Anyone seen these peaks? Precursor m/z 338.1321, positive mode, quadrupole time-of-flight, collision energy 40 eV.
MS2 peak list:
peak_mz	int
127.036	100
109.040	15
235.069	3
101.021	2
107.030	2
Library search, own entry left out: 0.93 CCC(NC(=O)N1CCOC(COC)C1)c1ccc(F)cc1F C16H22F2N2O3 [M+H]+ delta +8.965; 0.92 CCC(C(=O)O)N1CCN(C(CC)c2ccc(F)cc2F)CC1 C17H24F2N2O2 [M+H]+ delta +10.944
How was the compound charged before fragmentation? [M+H]+
Calculate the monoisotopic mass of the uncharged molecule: 337.1238
What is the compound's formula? C16H17F2N3O3
Molecule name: methyl 3-{N-[(3,4-difluorophenyl)methyl]-1-(3-methyl-1H-pyrazol-5-yl)formamido}propanoate
Candidate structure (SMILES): COC(=O)CCN(Cc1ccc(F)c(F)c1)C(=O)c1cc(C)n[nH]1
